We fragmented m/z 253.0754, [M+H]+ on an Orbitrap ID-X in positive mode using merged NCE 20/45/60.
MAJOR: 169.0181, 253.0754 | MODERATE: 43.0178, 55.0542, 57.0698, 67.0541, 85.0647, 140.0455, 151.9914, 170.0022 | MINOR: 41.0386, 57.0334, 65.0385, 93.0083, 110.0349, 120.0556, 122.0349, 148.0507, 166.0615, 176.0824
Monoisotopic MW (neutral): 252.0681
Report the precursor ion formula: C10H13N4O2S+
Major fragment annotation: 169.0181 C5H5N4OS+, 151.9914 C5H2N3OS+, 85.0647 C5H9O+, 67.0541 C5H7+, 57.0698 C4H9+, 55.0542 C4H7+, 43.0178 C2H3O+, 41.0386 C3H5+
What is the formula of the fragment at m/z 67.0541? C5H7+
Which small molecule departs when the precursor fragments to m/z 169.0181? C5H8O
Which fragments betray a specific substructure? 57.0698 = butyl cation
State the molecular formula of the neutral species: C10H12N4O2S
What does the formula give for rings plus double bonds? 7
Groups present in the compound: imidazole; pyrimidine
Structure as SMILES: O=c1[nH]c(=S)n(CC2CCCO2)c2nc[nH]c12
